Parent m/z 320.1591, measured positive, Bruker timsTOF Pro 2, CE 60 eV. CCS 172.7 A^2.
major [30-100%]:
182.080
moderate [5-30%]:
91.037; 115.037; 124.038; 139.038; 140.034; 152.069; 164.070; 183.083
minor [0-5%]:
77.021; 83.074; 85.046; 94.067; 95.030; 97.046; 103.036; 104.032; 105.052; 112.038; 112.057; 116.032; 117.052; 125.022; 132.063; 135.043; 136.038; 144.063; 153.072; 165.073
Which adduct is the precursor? [M+H]+. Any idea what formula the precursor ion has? C14H21F3N3O2+. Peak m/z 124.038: C4H5F3N+. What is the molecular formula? C14H20F3N3O2. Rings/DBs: 5. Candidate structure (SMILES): C1N(Cc2nc(C3CCCC3)no2)CCCC1(O)C(F)(F)F.
